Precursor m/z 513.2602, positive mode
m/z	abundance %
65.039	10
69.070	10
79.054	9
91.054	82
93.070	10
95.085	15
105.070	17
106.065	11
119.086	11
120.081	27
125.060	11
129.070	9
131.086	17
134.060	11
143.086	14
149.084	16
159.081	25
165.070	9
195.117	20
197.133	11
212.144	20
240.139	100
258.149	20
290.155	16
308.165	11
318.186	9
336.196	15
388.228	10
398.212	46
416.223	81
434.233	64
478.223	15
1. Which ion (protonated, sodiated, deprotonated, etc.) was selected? [M+NH4]+
2. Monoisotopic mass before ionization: 495.2257
3. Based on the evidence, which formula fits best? C28H33NO7
4. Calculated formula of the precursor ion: C28H37N2O7+
5. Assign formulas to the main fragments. 434.233 C27H32NO4+, 416.223 C27H30NO3+, 91.054 C7H7+
6. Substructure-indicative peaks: 91.054 = benzyl/tropylium
7. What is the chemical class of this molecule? Alkaloids and derivatives > Cytochalasans
8. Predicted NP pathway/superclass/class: Alkaloids / Pseudoalkaloids
9. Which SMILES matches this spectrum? O=C1C(C)CC=CC2C3OC3(C)C(C)C3C(Cc4ccccc4)NC(=O)C23OC(=O)OC=CC1(C)O
10. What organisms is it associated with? Mariannaea elegans, Aspergillus flavipes, among others
11. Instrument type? Orbitrap ID-X, MSn scans merged into one pseudo-MS2
12. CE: NCE 15/20/40/60 merged
